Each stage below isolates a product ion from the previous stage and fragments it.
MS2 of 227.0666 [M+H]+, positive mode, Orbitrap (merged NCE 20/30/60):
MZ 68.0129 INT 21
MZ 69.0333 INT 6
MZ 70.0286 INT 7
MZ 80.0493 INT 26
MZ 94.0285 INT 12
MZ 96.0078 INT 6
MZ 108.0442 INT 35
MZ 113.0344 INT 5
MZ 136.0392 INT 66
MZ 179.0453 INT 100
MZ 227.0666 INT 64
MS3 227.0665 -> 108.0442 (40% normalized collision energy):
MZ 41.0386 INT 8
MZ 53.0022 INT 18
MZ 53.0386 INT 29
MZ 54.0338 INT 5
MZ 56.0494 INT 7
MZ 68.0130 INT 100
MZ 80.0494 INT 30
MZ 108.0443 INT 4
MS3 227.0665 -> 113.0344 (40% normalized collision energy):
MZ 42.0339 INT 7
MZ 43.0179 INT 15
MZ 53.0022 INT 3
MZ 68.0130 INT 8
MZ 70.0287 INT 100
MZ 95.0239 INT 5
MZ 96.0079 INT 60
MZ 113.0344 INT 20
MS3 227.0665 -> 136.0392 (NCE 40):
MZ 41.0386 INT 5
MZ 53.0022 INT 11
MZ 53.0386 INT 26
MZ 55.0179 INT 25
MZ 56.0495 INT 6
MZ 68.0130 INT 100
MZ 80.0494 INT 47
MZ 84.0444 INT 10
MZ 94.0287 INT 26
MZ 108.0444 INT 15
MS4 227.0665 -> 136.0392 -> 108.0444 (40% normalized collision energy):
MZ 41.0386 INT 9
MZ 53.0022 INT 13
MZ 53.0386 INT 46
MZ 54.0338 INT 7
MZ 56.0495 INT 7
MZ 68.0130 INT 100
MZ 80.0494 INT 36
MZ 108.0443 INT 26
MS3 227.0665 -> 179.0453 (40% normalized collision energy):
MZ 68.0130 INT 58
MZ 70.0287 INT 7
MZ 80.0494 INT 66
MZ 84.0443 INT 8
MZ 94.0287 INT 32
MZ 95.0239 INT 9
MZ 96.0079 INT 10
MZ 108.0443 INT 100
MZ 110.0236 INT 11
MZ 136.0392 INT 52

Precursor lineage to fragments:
C9H11N2O5+ -(C5H6O3)-> C4H5N2O2+
C9H11N2O5+ -(C2H5NO3)-> C7H6NO2+ -(CO)-> C6H6NO+
C9H11N2O5+ -(CH4O2)-> C8H7N2O3+
What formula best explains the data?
C9H10N2O5
Write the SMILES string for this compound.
O=c1ccn2c(n1)OC1C(O)C(CO)OC12
